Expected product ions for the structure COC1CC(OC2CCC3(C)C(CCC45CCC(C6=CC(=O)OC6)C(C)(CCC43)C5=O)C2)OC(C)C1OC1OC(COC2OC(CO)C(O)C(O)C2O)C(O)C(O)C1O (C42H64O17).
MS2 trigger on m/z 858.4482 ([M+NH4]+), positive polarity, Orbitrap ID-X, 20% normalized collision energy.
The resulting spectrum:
#mz|rel. int.|Annotation
373.2372|0.39|C23H33O4+
325.1129|0.31|C12H21O10+
275.1125|0.10|C12H19O7+
257.1019|0.12|C12H17O6+
189.0758|0.07|C8H13O5+
163.0600|0.17|C6H11O5+
145.0858|0.39|C7H13O3+
145.0495|0.25|C6H9O4+
127.0388|0.05|C6H7O3+
113.0596|1.00|C6H9O2+
95.0490|0.25|C6H7O+
85.0282|0.08|C4H5O2+
